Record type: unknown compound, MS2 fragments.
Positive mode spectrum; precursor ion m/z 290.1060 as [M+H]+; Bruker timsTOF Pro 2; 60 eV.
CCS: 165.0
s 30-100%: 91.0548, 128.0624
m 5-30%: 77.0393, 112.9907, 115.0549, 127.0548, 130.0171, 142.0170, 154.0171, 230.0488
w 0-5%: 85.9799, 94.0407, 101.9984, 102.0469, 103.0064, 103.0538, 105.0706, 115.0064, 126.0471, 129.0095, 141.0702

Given [M+H]+, one obtains M = 290.1060 - 1.0073 = 289.0987 Da.
Mass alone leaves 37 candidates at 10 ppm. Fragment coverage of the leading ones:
C15H16ClN3O +1.8 ppm, 99%
C14H16N3O2P +2.5 ppm, 99%
C8H13ClFN9 +7.2 ppm, 99%
Coverage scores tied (C15H16ClN3O, C14H16N3O2P); formula set to C15H16ClN3O (+1.8 ppm, RDBE 9).
Top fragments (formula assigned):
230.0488 C12H9ClN3+, loss of C3H8O
154.0171 C6H5ClN3+, loss of C9H12O
130.0171 C4H5ClN3+, loss of C11H12O
128.0624 C10H8+, loss of C5H9ClN3O
127.0548 C10H7+, loss of C5H10ClN3O
115.0549 C9H7+, loss of C6H10ClN3O
112.9907 C4H2ClN2+, loss of C11H15NO
91.0548 C7H7+, loss of C8H10ClN3O
77.0393 C6H5+, loss of C9H12ClN3O; phenyl
Portions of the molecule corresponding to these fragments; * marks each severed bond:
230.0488 *C(*)(CNc1ncc(Cl)cn1)c1ccccc1
130.0171 *Nc1ncc(Cl)cn1
128.0624 *C1CC(*)(c2ccccc2)C1
127.0548 *C1CC(*)(c2ccccc2)C1
Top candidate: (1s,3s)-3-{[(5-chloropyrimidin-2-yl)amino]methyl}-3-phenylcyclobutan-1-ol, C15H16ClN3O, SMILES c1(C2(CNc3ncc(Cl)cn3)CC(O)C2)ccccc1
